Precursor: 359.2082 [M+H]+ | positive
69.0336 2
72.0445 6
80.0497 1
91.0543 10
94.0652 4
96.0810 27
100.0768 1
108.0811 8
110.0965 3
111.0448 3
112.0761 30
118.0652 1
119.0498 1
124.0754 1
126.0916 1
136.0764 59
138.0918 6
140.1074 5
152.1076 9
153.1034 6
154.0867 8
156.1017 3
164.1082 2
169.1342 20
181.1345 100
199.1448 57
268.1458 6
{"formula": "C19H26N4O3", "fragments": "199.1448 C10H19N2O2+; 181.1345 C10H17N2O+; 169.1342 C9H17N2O+; 152.1076 C9H14NO+; 136.0764 C8H10NO+; 112.0761 C6H10NO+; 96.0810 C6H10N+; 91.0543 C7H7+", "diagnostic_ions": "91.0543 = benzyl/tropylium", "smiles": "CN(C)C(=O)CC1(O)CCCN(Cc2nc(Cc3ccccc3)no2)C1", "instrument": "Bruker timsTOF Pro 2", "collision_energy": "40 eV", "ccs": "184.0"}
